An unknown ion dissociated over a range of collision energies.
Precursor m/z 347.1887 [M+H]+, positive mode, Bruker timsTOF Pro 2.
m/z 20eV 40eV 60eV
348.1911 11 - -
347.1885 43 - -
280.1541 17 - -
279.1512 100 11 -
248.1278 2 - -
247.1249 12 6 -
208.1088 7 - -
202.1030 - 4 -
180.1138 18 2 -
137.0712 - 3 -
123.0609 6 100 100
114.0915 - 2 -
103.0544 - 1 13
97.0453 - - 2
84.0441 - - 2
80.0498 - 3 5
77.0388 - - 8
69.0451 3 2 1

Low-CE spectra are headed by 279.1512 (C15H20FN2O2+); high-CE spectra are headed by 123.0609 (C8H8F+).
Question: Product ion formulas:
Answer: 279.1512 C15H20FN2O2+; 247.1249 C14H16FN2O+; 123.0609 C8H8F+; 103.0544 C8H7+
Question: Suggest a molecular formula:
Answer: C18H23FN4O2
Question: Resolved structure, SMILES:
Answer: COC1CC(c2ncc[nH]2)N(CC(=O)NCc2ccc(C)c(F)c2)C1
